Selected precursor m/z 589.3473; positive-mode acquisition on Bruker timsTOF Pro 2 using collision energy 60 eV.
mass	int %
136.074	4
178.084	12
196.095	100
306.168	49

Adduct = [2M+Na]+
Neutral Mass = 283.1784
Formula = C15H25NO4
Smiles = O=C(O)CCN(CC1CCCO1)C(=O)C1CCCCC1
